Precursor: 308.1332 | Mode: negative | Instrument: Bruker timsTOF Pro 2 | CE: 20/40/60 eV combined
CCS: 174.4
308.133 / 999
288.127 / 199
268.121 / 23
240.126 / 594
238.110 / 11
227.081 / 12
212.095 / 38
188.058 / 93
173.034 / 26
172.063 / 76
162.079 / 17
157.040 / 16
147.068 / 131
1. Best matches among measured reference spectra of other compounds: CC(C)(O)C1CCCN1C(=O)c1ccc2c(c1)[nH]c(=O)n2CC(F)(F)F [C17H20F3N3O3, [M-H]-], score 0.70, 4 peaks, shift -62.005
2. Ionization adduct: [M-H]-
3. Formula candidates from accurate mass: C14H17F2N5O (+1.2 ppm), C10H24N5O2PS (+5.3 ppm), C8H19F4N5O3 (-6.2 ppm), C15H26Cl2FN (-7.0 ppm); 26 CHNOPSFCl formulas within 10 ppm
4. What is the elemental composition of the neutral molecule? C14H17F2N5O
5. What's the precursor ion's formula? C14H16F2N5O-
6. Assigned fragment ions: 288.127 C14H15FN5O-; 240.126 C13H14N5-; 212.095 C11H10N5-; 188.058 C8H6N5O-; 172.063 C8H6N5-; 147.068 C7H7N4-
7. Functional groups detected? amide; imidazole; pyrazole
8. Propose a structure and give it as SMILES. n1ccn(C)c1-c1cc(NC(=O)C2(C(F)F)CCCC2)[nH]n1
